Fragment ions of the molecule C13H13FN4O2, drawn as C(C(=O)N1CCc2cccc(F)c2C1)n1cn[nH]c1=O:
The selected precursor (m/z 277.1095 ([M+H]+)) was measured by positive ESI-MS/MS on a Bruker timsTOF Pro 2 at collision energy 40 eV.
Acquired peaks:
+++ (> 30 %): 98.036,152.088 [C9H11FN+]
++ (5–30 %): 70.041 [C2H4N3+],115.055,117.058,123.061 [C8H8F+],126.031 [C4H4N3O2+],132.081 [C9H10N+],135.061 [C9H8F+]
+ (≤ 5 %): 109.045 [C7H6F+],133.045 [C9H6F+],147.061,150.072 [C9H9FN+]
